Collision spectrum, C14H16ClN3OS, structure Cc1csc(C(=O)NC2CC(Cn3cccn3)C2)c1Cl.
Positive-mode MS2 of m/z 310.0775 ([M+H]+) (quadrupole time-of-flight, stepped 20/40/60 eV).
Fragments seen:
Strong | 158.9672 [C6H4ClOS+]
Medium | 86.9996 130.9721 [C5H4ClS+] 135.0920 [C8H11N2+] 175.9936 [C6H7ClNOS+] 242.0407 [C11H13ClNOS+] 310.0779 [C14H17ClN3OS+]
Weak | 78.9402
